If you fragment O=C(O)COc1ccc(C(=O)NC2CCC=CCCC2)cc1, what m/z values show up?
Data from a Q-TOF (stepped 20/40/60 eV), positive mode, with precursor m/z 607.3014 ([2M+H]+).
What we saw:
m/z (Th) | Relative intensity
304.1551 | 100
196.0610 | 22
179.0347 | 10
109.1016 | 3
